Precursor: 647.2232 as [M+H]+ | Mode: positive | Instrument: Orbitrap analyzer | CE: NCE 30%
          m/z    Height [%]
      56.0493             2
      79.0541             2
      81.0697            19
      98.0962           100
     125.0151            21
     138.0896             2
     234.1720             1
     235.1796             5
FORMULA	C30H39ClN6O4S2
PRECURSOR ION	C30H40ClN6O4S2+
SMILES	CNc1nccc(CN(C2CCC(N)CC2)S(=O)(=O)c2ccc(S(=O)(=O)N(Cc3ccc(Cl)cc3)C3CCCC3)cc2)n1
NAME	Deltasonamide 2
